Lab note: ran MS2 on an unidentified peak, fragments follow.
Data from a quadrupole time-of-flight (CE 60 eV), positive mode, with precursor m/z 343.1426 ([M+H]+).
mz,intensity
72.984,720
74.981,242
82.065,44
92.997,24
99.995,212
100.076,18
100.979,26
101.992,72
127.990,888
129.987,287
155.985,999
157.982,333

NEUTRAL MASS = 342.1346
PRECURSOR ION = C16H24ClN2O4+
FRAGMENTS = 155.985 C6H3ClNO2+, 127.990 C5H3ClNO+, 99.995 C4H3ClN+, 82.065 C5H8N+
FORMULA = C16H23ClN2O4
RDBE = 6
GROUPS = amide, alcohol, methoxy, pyridine, pyrrolidine, aryl chloride
SMILES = OCC1CC(OC)CN1C(=O)c1cnc(OCC(C)C)c(Cl)c1
NAME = [(2S,4R)-1-[5-chloro-6-(2-methylpropoxy)pyridine-3-carbonyl]-4-methoxypyrrolidin-2-yl]methanol
